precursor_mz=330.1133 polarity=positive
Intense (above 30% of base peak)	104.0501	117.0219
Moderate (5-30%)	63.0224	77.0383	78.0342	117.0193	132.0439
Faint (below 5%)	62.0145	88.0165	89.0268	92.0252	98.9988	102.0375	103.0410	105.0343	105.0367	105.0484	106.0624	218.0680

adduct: [M+H]+
formula: C16H16ClN5O
precursor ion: C16H17ClN5O+
smiles: CCNc1ccc(Cl)cc1NC(=O)c1ccc2c(c1)nnn2C
instrument: Bruker timsTOF Pro 2
collision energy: 60 eV
ccs: 181.2
